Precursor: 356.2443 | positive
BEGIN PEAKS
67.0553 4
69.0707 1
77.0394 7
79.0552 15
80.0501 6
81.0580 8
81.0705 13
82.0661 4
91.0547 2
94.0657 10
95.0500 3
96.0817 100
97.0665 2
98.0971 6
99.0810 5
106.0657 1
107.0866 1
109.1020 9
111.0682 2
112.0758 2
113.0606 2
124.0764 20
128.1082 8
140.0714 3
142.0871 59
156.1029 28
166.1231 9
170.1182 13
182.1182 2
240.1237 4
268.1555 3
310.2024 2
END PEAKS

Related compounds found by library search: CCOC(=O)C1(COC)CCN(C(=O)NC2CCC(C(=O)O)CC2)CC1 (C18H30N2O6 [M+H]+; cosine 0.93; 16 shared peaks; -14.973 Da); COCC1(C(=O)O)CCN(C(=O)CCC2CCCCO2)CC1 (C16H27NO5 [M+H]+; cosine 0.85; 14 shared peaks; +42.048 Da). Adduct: [M+H]+. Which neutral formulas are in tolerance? C20H37NS2 (+0.8 ppm), C19H33NO5 (+3.2 ppm), C17H30FN5O2 (-3.7 ppm), C20H34FNOS (+7.1 ppm); 18 CHNOPSFCl formulas within 10 ppm. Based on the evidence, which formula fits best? C19H33NO5. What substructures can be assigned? ester; amide; methoxy; piperidine. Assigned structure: O1CCC(C(=O)N2CCC(COC)(C(=O)OCC)CC2)CC1CCC. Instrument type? Bruker timsTOF Pro 2. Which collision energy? 60 eV.
